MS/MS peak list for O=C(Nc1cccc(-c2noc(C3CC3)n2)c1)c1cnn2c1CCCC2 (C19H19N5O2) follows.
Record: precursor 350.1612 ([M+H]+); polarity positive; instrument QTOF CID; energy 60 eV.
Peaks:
81.045(3) [C4H5N2+]
94.066(5) [C6H8N+]
108.033(3)
121.040(16) [C6H5N2O+]
121.077(5) [C7H9N2+]
149.072(100) [C8H9N2O+]
